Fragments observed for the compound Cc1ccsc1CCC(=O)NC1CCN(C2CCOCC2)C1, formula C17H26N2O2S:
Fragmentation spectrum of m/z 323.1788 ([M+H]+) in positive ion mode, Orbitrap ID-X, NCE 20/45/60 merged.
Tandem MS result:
43.018, 3 <C2H3O+> / 55.054, 5 <C4H7+> / 57.070, 3 <C4H9+> / 67.054, 6 <C5H7+> / 70.065, 18 <C4H8N+> / 82.065, 19 <C5H8N+> / 84.081, 4 <C5H10N+> / 87.091, 10 <C4H11N2+> /
110.096, 7 <C7H12N+> / 111.026, 16 <C6H7S+> / 154.122, 8 <C9H16NO+> / 171.149, 5 <C9H19N2O+> / 239.121, 3 <C12H19N2OS+> / 251.121, 3 <C13H19N2OS+> / 323.178, 100 <C17H27N2O2S+>
